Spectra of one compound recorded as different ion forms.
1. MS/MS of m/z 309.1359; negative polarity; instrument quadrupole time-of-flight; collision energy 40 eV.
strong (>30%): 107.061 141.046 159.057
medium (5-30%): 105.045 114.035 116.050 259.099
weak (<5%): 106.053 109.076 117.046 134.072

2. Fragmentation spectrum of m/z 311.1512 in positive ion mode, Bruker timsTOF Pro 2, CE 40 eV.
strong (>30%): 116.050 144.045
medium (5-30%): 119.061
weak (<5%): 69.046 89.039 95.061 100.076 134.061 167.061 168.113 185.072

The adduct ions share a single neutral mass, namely 310.1432 from 309.1359 as [M-H]-, 310.1439 from 311.1512 as [M+H]+.
1. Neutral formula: C17H18N4O2
2. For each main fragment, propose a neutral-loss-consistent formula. from the [M-H]- precursor, 159.057 C9H7N2O-, 141.046 C9H5N2-, 116.050 C8H6N-, 114.035 C8H4N-, 107.061 C6H7N2-
3. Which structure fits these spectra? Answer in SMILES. COC1CC(c2ncc[nH]2)N(C(=O)c2cccc3cc[nH]c23)C1
